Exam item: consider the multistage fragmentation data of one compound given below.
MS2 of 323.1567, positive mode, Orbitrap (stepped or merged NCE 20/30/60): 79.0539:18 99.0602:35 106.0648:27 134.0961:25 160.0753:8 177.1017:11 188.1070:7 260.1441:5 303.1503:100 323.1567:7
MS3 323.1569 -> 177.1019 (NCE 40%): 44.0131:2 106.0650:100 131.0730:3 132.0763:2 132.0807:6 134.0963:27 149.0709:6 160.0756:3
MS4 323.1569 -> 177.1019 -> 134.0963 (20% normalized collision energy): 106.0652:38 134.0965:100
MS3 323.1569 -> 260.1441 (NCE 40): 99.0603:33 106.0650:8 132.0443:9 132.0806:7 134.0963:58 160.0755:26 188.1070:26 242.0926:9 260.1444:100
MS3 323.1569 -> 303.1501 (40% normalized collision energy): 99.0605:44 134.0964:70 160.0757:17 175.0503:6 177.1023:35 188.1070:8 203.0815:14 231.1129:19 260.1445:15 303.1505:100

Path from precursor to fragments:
C17H21F2N2O2+ -(C7H8F2O)-> C10H13N2O+ -(CHNO)-> C9H12N+
C17H21F2N2O2+ -(CH2FNO)-> C16H19FNO+
C17H21F2N2O2+ -(FH)-> C17H20FN2O2+
{"adduct": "[M+H]+", "formula": "C17H20F2N2O2", "smiles": "c12cccc(C(N)=O)c1CCCN2C(=O)C1CCC(F)(F)CC1"}
